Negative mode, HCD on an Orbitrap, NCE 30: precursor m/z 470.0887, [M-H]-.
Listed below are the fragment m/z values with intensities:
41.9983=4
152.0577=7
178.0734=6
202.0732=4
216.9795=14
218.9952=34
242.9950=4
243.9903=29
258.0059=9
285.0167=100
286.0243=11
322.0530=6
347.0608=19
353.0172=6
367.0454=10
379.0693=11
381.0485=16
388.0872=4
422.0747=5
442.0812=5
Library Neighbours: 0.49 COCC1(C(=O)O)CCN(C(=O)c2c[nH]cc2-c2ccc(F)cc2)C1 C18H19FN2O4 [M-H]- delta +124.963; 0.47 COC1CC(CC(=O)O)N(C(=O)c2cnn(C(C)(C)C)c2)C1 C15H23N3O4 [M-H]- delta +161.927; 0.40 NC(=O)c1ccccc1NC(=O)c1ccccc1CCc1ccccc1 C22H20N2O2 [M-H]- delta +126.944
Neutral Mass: 471.0959
Formula: C17H19F2N7O3S2
Precursor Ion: C17H18F2N7O3S2-
Fragments: 258.0059 C10H9FNO2S2-; 152.0577 C5H6N5O-; 41.9983 CNO-
Diagnostic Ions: 41.9983 = cyanate
Name: NVP-QAV-572
Smiles: Cc1nc(NC(=O)NCCc2nnn(CCF)n2)sc1-c1ccc(S(C)(=O)=O)c(F)c1
